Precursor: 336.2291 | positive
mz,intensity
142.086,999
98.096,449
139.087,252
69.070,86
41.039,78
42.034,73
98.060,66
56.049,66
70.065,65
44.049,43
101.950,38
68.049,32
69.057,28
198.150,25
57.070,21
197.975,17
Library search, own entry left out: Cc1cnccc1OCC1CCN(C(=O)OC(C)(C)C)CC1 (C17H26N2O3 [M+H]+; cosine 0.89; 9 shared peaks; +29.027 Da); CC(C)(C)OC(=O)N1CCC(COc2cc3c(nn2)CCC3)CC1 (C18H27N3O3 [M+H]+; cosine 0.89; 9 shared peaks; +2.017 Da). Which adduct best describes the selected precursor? [M+H]+. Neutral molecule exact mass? 335.2209. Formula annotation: C18H29N3O3. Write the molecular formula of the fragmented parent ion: C18H30N3O3+. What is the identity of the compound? tert-butyl 4-{[(2,5,6-trimethylpyrimidin-4-yl)oxy]methyl}piperidine-1-carboxylate. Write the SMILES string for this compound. Cc1nc(C)c(C)c(OCC2CCN(C(=O)OC(C)(C)C)CC2)n1. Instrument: Orbitrap ID-X, MSn scans merged into one pseudo-MS2. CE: merged NCE 15/20/40/60.
